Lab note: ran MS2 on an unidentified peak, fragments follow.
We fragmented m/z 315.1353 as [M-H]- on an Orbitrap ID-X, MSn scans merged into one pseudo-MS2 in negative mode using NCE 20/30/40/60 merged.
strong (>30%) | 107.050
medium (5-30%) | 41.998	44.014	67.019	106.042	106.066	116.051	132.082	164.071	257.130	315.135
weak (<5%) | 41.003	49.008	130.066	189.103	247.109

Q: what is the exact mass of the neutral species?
316.1423
Parent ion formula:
C17H19N2O4-
Product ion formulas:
257.130 C15H17N2O2-; 107.050 C7H7O-; 106.066 C7H8N-
Anyone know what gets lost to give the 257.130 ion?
C2H2O2
Hallmark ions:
41.998 = cyanate
Elemental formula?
C17H20N2O4
Which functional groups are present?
amide, benzene ring, furan
Any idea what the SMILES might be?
Cc1ccccc1OCC(=O)NCCCNC(=O)c1ccco1
